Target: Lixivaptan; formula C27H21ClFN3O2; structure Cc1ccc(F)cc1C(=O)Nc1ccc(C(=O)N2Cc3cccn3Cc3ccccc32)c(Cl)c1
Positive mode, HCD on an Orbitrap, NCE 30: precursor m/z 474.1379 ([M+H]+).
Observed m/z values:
(290.038, 100) (C15H10ClFNO2+), (137.040, 28) (C8H6FO+), (132.044, 12) (C8H6NO+), (154.990, 8), (281.111, 7), (70.065, 6),
(87.092, 5), (168.056, 3), (395.168, 2)
